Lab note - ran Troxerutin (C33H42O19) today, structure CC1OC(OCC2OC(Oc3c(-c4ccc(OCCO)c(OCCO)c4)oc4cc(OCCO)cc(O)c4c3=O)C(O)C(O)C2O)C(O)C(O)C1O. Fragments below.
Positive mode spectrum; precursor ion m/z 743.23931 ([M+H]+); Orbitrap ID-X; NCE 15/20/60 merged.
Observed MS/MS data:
mz_array: [57.03338, 71.04887, 85.02807, 129.05416, 153.01804, 229.05023, 257.04498, 274.04791, 285.04031, 287.05631, 302.04358, 303.05130, 329.06622, 346.06964, 347.07681, 435.12866]
intensity_array: [9, 35, 34, 19, 11, 10, 9, 6, 13, 10, 9, 28, 10, 8, 13, 100]
label: ["C3H5O+", "C4H7O+", "C4H5O2+", null, "C7H5O4+", null, null, "C14H10O6+", null, null, "C15H10O7+", "C15H11O7+", null, "C17H14O8+", "C17H15O8+", "C21H23O10+"]
